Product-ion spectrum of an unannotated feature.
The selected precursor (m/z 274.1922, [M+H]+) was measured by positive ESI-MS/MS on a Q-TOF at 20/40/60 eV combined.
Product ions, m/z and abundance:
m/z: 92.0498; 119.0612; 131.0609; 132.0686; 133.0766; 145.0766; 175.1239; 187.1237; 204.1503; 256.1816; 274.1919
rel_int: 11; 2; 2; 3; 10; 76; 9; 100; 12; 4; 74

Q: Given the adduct [M+H]+, what is the neutral mass? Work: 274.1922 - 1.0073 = 273.1849 Da.
Formula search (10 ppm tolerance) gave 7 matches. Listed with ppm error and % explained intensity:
C13H24FN3O2 -1.2 ppm, 0%
C16H23N3O +3.0 ppm, 100%
C14H28NO2P -3.1 ppm, 0%
C11H23F4N3 +7.7 ppm, 0%
C9H20FN9 +8.6 ppm, 59%
For C16H23N3O, m/z 256.1816 corresponds to C16H22N3+; C9H20FN9 offers no such fragment.
The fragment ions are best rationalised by C16H23N3O (delta +3.0 ppm, RDBE 7).
Subformula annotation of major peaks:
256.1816 C16H22N3+, loss of water (H2O)
204.1503 C12H18N3+, loss of C4H6O
187.1237 C12H15N2+, loss of C4H9NO
175.1239 C11H15N2+, loss of C5H9NO
145.0766 C9H9N2+, loss of C7H15NO
133.0766 C8H9N2+, loss of C8H15NO
Fragment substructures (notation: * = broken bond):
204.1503 *NCCc1nc2ccccc2n1CCC
187.1237 *CCc1nc2ccccc2n1CCC
175.1239 *Cc1nc2ccccc2n1CCC
Structure: CCCC(=O)NCCc1nc2ccccc2n1CCC (C16H23N3O).
